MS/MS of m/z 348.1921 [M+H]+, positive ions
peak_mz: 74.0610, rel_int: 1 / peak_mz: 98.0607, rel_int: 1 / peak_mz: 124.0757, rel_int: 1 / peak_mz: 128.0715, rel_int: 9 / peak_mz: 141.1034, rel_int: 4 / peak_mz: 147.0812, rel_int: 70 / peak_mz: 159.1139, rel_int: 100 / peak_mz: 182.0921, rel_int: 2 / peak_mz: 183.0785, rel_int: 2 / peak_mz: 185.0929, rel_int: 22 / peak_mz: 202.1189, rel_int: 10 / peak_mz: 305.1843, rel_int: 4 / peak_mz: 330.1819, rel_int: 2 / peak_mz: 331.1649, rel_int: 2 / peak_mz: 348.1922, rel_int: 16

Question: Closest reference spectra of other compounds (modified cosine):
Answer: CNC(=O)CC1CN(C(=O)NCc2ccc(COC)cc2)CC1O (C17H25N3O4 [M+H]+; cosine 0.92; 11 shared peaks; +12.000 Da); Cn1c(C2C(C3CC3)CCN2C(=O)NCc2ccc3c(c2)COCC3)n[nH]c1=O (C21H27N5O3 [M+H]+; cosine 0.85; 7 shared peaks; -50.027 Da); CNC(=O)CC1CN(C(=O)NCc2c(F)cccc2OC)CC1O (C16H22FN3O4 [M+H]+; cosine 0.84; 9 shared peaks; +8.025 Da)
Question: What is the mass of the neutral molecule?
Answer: 347.1845
Question: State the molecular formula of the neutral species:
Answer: C18H25N3O4
Question: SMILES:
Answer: CNC(=O)CC1CN(C(=O)NCc2ccc3c(c2)CCOC3)CC1O
Question: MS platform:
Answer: Bruker timsTOF Pro 2
Question: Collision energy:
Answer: 20 eV
Question: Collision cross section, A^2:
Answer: 184.7
